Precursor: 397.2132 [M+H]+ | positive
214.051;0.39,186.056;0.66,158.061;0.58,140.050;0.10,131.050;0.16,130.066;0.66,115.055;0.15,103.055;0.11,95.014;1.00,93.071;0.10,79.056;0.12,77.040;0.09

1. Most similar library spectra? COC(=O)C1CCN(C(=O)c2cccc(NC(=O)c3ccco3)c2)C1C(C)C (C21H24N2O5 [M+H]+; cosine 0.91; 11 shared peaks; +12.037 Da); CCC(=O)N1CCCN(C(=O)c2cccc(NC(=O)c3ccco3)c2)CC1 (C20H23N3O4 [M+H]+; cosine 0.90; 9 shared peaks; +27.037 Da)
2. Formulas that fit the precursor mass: C21H33FN2S2 (-2.5 ppm), C23H28N2O4 (+2.6 ppm), C23H31ClF2O (+7.0 ppm); 76 CHNOPSFCl formulas within 10 ppm
3. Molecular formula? C23H28N2O4
4. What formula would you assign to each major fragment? 214.051 C12H8NO3+; 186.056 C11H8NO2+; 158.061 C10H8NO+; 130.066 C9H8N+; 95.014 C5H3O2+
5. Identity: N-[3-({3-ethoxyspiro[3.5]nonan-1-yl}carbamoyl)phenyl]furan-2-carboxamide
6. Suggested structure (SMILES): CCOC1CC(NC(=O)c2cccc(NC(=O)c3ccco3)c2)C12CCCCC2
7. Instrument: Bruker timsTOF Pro 2
8. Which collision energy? 60 eV
9. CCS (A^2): 204.1
